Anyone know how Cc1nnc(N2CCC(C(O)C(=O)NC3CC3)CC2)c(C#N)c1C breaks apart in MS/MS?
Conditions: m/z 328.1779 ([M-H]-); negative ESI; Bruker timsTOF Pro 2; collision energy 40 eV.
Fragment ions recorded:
| m/z | rel. int. |
|---|---|
| 146.059 | 13 |
| 147.067 | 100 |
| 215.130 | 7 |
| 243.127 | 49 |
